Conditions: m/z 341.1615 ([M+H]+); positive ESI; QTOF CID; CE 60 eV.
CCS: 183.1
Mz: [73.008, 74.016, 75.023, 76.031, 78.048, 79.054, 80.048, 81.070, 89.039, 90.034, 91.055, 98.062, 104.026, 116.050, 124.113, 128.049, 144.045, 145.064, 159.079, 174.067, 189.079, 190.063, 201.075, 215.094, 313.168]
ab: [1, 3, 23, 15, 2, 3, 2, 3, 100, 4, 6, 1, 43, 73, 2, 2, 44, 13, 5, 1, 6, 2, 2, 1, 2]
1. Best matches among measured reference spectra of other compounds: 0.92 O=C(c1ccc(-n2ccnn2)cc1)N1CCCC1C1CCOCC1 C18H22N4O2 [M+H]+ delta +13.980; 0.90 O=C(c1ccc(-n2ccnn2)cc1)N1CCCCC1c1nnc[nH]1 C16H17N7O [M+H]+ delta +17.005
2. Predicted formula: C18H20N4O3
3. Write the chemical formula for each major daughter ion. 189.079 C9H9N4O+; 144.045 C9H6NO+; 91.055 C7H7+; 90.034 C6H4N+; 89.039 C7H5+; 76.031 C6H4+; 75.023 C6H3+; 74.016 C6H2+
4. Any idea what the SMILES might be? O=C(O)C1CC2CCCCC2N1C(=O)c1ccc(-n2ccnn2)cc1
